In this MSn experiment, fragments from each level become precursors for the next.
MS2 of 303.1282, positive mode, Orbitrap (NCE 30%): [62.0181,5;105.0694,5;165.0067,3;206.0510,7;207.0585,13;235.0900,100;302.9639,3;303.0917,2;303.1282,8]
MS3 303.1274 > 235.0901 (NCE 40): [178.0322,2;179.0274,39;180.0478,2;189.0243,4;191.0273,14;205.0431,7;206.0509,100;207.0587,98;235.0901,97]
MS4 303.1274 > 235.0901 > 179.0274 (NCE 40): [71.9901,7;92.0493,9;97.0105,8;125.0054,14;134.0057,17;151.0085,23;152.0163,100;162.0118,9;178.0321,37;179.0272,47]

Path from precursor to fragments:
C15H19N4OS+ -(C3H4N2)-> C12H15N2OS+ -(C4H8)-> C8H7N2OS+
Question: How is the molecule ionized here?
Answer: [M+H]+
Question: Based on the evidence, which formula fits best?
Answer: C15H18N4OS
Question: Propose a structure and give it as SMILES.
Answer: CCOc1cccc2sc(NCCCn3ccnc3)nc12
